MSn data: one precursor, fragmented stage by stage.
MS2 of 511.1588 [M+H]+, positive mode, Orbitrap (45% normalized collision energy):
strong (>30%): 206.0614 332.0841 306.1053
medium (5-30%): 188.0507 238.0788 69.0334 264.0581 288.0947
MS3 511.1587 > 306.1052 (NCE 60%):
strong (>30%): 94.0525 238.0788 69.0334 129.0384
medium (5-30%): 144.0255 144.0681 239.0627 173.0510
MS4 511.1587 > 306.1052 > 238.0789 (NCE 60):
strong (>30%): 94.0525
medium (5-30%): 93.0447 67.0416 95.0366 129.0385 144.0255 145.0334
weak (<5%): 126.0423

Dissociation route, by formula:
C26H22F3N4O4+ -(C11H8FNO2)-> C15H14F2N3O2+ -(C4H4O)-> C11H10F2N3O+
Suggest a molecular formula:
C26H21F3N4O4
Identify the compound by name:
Altiratinib
Putative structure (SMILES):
O=C(Nc1cc(Oc2cc(F)c(NC(=O)C3(C(=O)Nc4ccc(F)cc4)CC3)cc2F)ccn1)C1CC1
